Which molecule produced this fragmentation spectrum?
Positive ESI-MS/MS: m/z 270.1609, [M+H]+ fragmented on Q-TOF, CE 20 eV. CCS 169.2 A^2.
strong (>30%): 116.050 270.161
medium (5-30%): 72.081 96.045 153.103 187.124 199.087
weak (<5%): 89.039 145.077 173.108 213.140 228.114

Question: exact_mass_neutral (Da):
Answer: 269.1528
Question: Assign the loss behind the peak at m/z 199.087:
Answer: C4H9N
Question: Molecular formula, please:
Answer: C16H19N3O
Question: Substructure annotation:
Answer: tertiary amine, nitrile, benzene ring
Question: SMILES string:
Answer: CCCN(Cc1ccc(C#N)cc1)Cc1cc(C)no1
